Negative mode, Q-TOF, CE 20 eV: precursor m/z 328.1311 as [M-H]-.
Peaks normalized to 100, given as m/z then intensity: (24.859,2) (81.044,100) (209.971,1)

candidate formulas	C12H22F3N3O2S (-0.3 ppm), C17H19N3O4 (+2.5 ppm), C14H23ClF3NO2 (+4.4 ppm), C12H25FNO6P (-6.0 ppm), C17H22ClF2NO (+7.8 ppm); 47 CHNOPSFCl formulas within 10 ppm
formula	C17H19N3O4
precursor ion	C17H18N3O4-
groups	carboxylic acid; amide; benzene ring; pyrazole
smiles	c1cccc2c1C(C(=O)O)N(C(=O)CCn1cc(C)cn1)CCO2
